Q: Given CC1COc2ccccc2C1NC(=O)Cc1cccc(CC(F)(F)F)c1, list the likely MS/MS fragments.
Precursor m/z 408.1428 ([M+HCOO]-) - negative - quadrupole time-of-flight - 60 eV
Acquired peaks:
Masse 173.0579 Int. 100 (C9H8F3-)
Masse 173.0639 Int. 20
Masse 120.0445 Int. 7 (C7H6NO-)
Masse 144.0360 Int. 5
Masse 118.0307 Int. 3
CCS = 191.6
